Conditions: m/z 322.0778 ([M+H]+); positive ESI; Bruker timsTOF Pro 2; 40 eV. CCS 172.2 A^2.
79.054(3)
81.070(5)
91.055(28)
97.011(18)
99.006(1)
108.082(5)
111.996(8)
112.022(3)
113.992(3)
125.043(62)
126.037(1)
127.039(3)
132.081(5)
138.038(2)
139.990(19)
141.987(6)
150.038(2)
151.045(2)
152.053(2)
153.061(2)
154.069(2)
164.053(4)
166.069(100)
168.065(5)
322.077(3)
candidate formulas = C8H15F4N5S2 (+0.1 ppm), C15H16ClN3OS (+0.8 ppm), C13H12FN5O2S (+3.0 ppm), C12H20ClN3OS2 (-9.7 ppm); 73 CHNOPSFCl formulas within 10 ppm
formula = C15H16ClN3OS
fragments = 166.069 C9H12NS+, 164.053 C9H10NS+, 139.990 C6H3ClNO+, 125.043 C7H9S+, 97.011 C5H5S+
name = 3-chloro-N-[(2-methyl-4,5,6,7-tetrahydro-1,3-benzothiazol-4-yl)methyl]pyridine-4-carboxamide
smiles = Cc1nc2c(s1)CCCC2CNC(=O)c1ccncc1Cl
